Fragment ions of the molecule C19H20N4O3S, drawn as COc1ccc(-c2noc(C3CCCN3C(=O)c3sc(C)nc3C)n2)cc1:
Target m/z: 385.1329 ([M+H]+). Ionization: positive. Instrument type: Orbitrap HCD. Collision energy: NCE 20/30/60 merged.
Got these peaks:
Large (above 30% of base peak): 140.0162 / 209.0744
Medium (5-30%): 70.9947 / 112.0212 / 229.0973 / 385.1330
Small (below 5%): 70.0648 / 147.0549 / 175.0501 / 237.0695
